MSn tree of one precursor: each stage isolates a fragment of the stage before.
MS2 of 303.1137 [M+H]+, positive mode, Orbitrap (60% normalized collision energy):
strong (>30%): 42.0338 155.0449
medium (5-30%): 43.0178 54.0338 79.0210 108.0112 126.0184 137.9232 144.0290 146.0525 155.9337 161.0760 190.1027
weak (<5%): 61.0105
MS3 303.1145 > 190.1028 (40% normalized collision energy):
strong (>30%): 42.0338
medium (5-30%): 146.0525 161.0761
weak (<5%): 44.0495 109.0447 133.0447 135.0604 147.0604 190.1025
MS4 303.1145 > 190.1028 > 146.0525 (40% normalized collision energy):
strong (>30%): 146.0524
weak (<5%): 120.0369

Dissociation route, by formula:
C16H16FN2O3+ -(C4H3NO3)-> C12H13FN+ -(C2H6N)-> C10H7F+
Formula	C16H15FN2O3
Smiles	O=C(O)c1coc(CN2CC=C(c3ccc(F)cc3)CC2)n1
